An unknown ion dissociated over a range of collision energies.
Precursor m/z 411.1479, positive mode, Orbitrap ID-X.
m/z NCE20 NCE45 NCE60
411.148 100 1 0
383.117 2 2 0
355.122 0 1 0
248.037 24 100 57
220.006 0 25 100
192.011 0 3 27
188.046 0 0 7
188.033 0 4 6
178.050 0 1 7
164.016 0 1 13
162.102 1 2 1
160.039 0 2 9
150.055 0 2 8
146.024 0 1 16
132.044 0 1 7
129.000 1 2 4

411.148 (C21H23N4O3S+) is most intense at low collision energy but is overtaken by 220.006 (C10H6NO3S+) at high collision energy.
{"adduct": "[M+H]+", "formula": "C21H22N4O3S", "smiles": "O=C(Nc1cccc(C(=O)N2CCN(c3ccccn3)CC2)c1)C1=CSCCO1", "name": "N-{3-[4-(PYRIDIN-2-YL)PIPERAZINE-1-CARBONYL]PHENYL}-5,6-DIHYDRO-1,4-OXATHIINE-2-CARBOXAMIDE"}
